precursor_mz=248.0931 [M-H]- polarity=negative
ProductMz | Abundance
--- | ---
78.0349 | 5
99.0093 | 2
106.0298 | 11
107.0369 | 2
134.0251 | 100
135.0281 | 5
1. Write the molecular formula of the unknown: C13H15NO4
2. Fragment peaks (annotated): 134.0251 C7H4NO2-; 106.0298 C6H4NO-; 78.0349 C5H4N-
3. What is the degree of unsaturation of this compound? 7
4. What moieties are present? carboxylic acid; lactam; benzene ring
5. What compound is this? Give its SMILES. c1(N2CC(C(=O)O)CC2=O)ccc(OCC)cc1
6. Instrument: Bruker timsTOF Pro 2
7. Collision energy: 40 eV
8. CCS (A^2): 166.6
